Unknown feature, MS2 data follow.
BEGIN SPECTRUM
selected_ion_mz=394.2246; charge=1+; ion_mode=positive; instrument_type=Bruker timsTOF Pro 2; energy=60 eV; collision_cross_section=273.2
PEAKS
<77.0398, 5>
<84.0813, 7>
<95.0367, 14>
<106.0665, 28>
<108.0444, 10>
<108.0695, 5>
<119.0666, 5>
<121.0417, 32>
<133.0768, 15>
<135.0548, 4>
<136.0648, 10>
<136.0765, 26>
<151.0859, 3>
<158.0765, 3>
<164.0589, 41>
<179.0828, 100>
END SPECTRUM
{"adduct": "[M+H]+", "neutral_mass": "393.2165", "diagnostic_ions": "84.0813 = tetrahydropyridinium (piperidine type); 77.0398 = phenyl", "formula": "C22H27N5O2", "rdbe": "12", "groups": "methoxy; urea; benzene ring; pyridine; piperidine; imidazole", "smiles": "COc1cnccc1C(C)NC(=O)N1CCC(n2c(C)nc3ccccc32)CC1"}
